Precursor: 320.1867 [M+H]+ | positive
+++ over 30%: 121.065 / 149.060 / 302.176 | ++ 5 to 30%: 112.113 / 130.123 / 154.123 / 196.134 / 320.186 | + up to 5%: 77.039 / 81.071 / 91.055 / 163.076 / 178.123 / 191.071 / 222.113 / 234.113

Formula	C18H25NO4
Rdbe	7
Groups	amide; alcohol; methoxy; benzene ring
Smiles	COc1ccc2c(c1)OCC2CC(=O)N(C)CC1CCCC1O
Instrument	Bruker timsTOF Pro 2
Collision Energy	stepped 20/40/60 eV
